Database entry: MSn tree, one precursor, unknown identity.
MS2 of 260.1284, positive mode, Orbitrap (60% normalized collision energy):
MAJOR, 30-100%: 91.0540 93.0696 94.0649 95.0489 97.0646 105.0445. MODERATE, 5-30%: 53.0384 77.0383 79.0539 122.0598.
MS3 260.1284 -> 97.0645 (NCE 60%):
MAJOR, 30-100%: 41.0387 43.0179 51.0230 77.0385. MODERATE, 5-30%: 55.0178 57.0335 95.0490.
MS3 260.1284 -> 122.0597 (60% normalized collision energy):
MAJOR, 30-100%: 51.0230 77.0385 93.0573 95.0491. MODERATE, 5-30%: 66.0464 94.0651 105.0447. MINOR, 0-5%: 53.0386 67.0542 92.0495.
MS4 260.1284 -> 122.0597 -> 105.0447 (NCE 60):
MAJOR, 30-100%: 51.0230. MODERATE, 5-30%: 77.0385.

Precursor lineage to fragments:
C15H18NO3+ -(C9H9NO2)-> C6H9O+
C15H18NO3+ -(C8H10O2)-> C7H8NO+
Adduct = [M+H]+
Formula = C15H17NO3
Class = Organic acids and derivatives > Carboxylic acids and derivatives > Amino acids, peptides, and analogues
Smiles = CC=CC=CC(CC(=O)O)Nc1ccc(C=O)cc1
